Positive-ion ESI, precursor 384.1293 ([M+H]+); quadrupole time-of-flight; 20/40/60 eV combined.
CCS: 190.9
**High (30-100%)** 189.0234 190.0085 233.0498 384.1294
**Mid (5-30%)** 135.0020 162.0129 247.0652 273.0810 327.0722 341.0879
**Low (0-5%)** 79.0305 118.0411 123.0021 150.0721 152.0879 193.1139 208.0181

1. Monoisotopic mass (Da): 383.1216
2. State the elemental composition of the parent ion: C19H19FN5OS+
3. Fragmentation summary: 341.0879 C17H14FN4OS+; 327.0722 C16H12FN4OS+; 233.0498 C10H9N4OS+; 190.0085 C8H4N3OS+; 189.0234 C8H5N4S+
4. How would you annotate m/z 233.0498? C10H9N4OS+
5. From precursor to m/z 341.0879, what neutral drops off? C2H5N
6. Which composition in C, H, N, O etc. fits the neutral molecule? C19H18FN5OS
7. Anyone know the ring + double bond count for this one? 13
8. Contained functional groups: amide; aniline nitrogen; benzene ring; piperazine; thiazole; aryl fluoride
9. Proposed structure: CC1CN(c2ccccc2F)CCN1C(=O)c1csc(-c2cnccn2)n1
10. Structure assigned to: 2-{4-[4-(2-fluorophenyl)-2-methylpiperazine-1-carbonyl]-1,3-thiazol-2-yl}pyrazine
